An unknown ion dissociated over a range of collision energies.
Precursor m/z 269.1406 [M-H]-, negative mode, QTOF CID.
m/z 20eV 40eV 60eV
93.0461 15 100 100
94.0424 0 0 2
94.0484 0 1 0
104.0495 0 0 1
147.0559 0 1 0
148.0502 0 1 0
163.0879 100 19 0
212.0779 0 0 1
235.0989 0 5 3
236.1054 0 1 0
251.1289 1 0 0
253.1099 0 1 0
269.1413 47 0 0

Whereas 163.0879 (C9H11N2O-) is the most intense fragment under gentle conditions, 93.0461 (C5H5N2-) prevails under harsh ones.
Which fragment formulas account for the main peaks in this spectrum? 163.0879 C9H11N2O-, 93.0461 C5H5N2-
Candidate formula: C15H18N4O
Putative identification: 3-{3H,4H,5H,6H,7H-imidazo[4,5-c]pyridine-5-carbonyl}-N,N-dimethylaniline
Proposed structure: CN(C)c1cccc(C(=O)N2CCc3nc[nH]c3C2)c1
